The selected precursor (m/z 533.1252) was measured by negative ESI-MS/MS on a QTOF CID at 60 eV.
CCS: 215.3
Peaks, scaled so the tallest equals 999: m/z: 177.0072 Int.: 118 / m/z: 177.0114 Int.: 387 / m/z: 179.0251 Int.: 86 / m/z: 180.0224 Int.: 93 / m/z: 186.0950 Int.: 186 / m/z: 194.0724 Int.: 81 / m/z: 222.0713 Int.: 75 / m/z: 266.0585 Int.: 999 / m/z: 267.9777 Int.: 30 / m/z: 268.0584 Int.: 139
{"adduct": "[2M-H]-", "formula": "C13H14ClNO3", "smiles": "CN(CC(=O)O)C(=O)C1CC1c1ccccc1Cl"}
